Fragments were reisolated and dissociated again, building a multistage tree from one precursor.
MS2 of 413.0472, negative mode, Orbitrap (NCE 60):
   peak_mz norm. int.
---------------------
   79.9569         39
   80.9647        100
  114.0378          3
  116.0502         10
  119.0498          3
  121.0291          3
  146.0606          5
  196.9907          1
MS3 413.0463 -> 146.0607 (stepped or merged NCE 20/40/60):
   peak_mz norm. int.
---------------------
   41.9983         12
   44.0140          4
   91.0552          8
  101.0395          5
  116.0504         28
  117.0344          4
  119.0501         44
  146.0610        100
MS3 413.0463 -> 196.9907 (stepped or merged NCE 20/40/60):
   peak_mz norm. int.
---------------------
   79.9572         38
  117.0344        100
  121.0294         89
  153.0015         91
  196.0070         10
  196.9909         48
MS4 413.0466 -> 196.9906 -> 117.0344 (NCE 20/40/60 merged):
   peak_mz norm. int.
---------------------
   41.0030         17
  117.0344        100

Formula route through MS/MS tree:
C16H17N2O7S2- -(C7H9NO6S2)-> C9H8NO-
C16H17N2O7S2- -(C8H12N2O3S)-> C8H5O4S- -(O3S)-> C8H5O-
1. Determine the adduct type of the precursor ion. [M-H]-
2. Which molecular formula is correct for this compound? C16H18N2O7S2
3. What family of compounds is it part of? Organic acids and derivatives > Carboxylic acids and derivatives > Amino acids, peptides, and analogues
4. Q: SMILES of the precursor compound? CC1(C)SC2C(NC(=O)C(c3ccccc3)S(=O)(=O)O)C(=O)N2C1C(=O)O
5. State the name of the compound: Sulbenicillin
